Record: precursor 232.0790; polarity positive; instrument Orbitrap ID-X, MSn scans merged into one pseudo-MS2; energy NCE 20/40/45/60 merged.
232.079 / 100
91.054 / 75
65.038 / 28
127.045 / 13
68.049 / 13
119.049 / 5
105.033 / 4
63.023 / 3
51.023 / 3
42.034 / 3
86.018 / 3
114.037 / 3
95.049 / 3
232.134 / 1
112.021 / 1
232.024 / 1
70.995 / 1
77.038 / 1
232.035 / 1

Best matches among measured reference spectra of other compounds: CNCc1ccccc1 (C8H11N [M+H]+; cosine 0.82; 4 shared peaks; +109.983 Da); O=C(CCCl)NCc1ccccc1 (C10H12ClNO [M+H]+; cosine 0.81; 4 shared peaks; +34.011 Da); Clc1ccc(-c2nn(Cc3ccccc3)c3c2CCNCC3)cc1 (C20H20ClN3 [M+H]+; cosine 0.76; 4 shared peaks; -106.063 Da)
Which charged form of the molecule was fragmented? [M]+
Give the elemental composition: C13H14NOS+
Annotate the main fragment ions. 127.045 C6H9NS+, 119.049 C8H7O+, 91.054 C7H7+
Proposed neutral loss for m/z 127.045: C7H5O
Compound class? Carbonyl compounds
What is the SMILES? Cc1sc[n+](CC(=O)c2ccccc2)c1C
Identify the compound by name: Alagebrium
